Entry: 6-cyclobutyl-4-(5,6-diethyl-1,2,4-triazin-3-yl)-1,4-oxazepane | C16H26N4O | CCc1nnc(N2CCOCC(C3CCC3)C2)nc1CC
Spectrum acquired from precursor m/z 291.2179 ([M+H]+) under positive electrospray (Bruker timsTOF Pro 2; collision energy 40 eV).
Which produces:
m/z (Th) = 82.0661 95.0864 124.0881 136.0889 138.1037 152.1189 153.1142 164.1081 165.1143 179.1298 193.1452 197.1409 209.1406 219.1616 221.1406 263.1878 291.2190
norm. int. = 2 2 12 3 4 3 4 5 19 100 7 10 30 4 6 27 20
